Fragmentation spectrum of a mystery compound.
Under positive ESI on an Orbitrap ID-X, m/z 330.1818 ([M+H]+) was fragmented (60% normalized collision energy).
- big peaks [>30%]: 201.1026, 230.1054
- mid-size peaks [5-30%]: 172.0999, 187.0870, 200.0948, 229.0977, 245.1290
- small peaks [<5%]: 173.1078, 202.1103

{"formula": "C18H23N3O3", "smiles": "COc1cc(OC)c2nc(C)c3c(c2c1)CN(C(=O)NC(C)C)C3"}
